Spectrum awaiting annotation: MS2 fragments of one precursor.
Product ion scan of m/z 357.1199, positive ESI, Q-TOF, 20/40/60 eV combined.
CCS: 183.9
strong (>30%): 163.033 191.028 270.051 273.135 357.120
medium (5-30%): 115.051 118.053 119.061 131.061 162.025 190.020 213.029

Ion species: [M+H]+. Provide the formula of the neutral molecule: C15H18F2N4O2S. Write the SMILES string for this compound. CC(C)NC(=O)CNC(=O)Cn1c(SC(F)F)nc2ccccc21.
